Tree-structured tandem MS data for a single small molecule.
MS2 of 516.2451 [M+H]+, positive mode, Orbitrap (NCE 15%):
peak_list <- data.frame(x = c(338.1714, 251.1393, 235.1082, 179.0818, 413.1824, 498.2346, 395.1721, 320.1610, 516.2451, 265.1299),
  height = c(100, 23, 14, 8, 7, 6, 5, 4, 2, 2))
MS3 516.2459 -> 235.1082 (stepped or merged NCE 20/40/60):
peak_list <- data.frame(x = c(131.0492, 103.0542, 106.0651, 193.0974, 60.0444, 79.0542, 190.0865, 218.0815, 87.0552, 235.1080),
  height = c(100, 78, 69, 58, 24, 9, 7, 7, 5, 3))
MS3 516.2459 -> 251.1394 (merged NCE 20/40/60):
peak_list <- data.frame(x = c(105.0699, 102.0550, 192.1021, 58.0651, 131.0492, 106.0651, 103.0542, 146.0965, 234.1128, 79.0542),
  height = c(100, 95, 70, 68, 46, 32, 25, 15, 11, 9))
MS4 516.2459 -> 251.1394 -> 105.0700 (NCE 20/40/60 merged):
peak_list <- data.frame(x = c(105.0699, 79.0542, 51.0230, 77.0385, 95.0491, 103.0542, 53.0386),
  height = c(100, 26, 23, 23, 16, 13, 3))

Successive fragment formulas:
C25H34N5O7+ -(C13H19N3O4)-> C12H15N2O3+
C25H34N5O7+ -(C12H15N3O4)-> C13H19N2O3+ -(C5H10N2O3)-> C8H9+
- Proposed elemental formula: C25H33N5O7
- Give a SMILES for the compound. CCC(NC(=O)CC(NC(=O)C(CO)NC(=O)C(CC)NC(=O)c1ccc[nH]1)c1ccccc1)C(=O)O
- Identity: Asterinin D
